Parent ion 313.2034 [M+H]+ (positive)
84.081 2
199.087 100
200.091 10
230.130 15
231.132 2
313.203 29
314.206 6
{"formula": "C18H24N4O", "fragments": "230.130 C13H16N3O+, 199.087 C12H11N2O+", "diagnostic_ions": "84.081 = tetrahydropyridinium (piperidine type)", "rdbe": "9", "name": "N,5-dimethyl-1-(2-methylphenyl)-N-(piperidin-4-yl)-1H-pyrazole-4-carboxamide", "smiles": "Cc1ccccc1-n1ncc(C(=O)N(C)C2CCNCC2)c1C", "instrument": "Bruker timsTOF Pro 2", "collision_energy": "20 eV"}
